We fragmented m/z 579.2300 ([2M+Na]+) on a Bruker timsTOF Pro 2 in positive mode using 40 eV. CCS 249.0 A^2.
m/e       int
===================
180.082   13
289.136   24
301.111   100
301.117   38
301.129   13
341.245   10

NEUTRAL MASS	278.1201
FORMULA	C13H18N4OS
SMILES	CC(C)Cn1cc(NC(=O)NCc2cccs2)cn1
